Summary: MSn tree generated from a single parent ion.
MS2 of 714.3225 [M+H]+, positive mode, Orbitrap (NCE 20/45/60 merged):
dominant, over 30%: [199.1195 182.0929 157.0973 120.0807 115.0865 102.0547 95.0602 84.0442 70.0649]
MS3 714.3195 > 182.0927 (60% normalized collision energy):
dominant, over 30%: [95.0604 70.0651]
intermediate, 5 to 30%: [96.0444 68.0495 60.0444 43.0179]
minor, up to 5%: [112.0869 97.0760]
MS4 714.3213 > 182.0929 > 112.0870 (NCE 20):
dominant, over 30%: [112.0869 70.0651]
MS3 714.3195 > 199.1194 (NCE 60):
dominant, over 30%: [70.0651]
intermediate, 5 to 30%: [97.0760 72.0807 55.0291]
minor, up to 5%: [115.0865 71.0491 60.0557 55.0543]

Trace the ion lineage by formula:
C32H44N9O10+ -(C24H32N6O8)-> C8H12N3O2+ -(C3H2O2)-> C5H10N3+
C32H44N9O10+ -(C24H29N5O8)-> C8H15N4O2+
formula	C32H43N9O10
smiles	CC(=O)NC(CCCN=C(N)N)C(=O)NC(CCC(=O)O)C(=O)NC(C(=O)NC(Cc1ccccc1)C(=O)Nc1ccc([N+](=O)[O-])cc1)C(C)O
name	RETF
